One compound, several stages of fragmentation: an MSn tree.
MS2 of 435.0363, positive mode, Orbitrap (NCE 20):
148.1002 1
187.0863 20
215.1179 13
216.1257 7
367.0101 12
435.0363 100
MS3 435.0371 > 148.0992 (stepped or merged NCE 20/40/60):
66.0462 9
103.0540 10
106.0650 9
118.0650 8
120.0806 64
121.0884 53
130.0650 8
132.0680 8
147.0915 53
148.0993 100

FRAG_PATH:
C19H20BrN2O3S+ -(C10H8BrO3S)-> C9H12N2+
1. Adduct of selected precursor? [M+H]+
2. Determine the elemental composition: C19H19BrN2O3S
3. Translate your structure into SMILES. O=C(C1CC1)N1CCCc2ccc(NS(=O)(=O)c3ccc(Br)cc3)cc21
